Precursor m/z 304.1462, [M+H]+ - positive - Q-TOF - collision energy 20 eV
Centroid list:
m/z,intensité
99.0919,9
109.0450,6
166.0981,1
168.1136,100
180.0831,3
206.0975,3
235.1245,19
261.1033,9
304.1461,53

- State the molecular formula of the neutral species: C16H18FN3O2
- Elucidated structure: N1(C(=O)Cc2ccccc2F)CCN(Cc2ccon2)CC1
